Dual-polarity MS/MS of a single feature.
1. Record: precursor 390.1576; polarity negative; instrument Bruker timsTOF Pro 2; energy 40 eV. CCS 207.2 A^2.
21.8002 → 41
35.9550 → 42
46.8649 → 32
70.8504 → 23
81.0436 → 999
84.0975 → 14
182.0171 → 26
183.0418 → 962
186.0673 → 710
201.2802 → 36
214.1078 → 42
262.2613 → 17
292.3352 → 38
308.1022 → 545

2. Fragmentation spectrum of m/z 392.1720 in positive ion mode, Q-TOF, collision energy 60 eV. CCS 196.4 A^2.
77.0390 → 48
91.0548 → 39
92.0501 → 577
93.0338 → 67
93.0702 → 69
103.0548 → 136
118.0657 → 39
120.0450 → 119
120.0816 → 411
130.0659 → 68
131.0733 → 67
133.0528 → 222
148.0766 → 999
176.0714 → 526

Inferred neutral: 391.1649 from 390.1576 as [M-H]-, 391.1647 from 392.1720 as [M+H]+
Predicted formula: C21H21N5O3
Major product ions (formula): from the [M-H]- precursor, 308.1022 C17H14N3O3-; 186.0673 C10H8N3O-
Putative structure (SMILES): CCC(=O)Nc1cccc(C(=O)Nc2cc(C(N)=O)ccc2-n2cc(C)cn2)c1
